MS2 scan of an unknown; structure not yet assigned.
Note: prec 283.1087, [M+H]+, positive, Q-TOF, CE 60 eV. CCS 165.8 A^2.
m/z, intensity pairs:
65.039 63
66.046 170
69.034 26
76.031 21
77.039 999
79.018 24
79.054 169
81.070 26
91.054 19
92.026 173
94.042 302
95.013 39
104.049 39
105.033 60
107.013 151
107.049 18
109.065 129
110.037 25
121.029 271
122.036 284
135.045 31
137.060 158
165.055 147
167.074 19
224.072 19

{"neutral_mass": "282.1004", "precursor_ion": "C16H15N2O3+", "fragments": "137.060 C8H9O2+, 122.036 C7H6O2+, 121.029 C7H5O2+, 109.065 C7H9O+, 94.042 C6H6O+, 92.026 C6H4O+, 79.054 C6H7+, 77.039 C6H5+", "diagnostic_ions": "77.039 = phenyl", "formula": "C16H14N2O3", "rdbe": "11", "groups": "methoxy; benzene ring", "smiles": "COc1ccc(-c2nnc(-c3ccccc3)o2)cc1OC"}
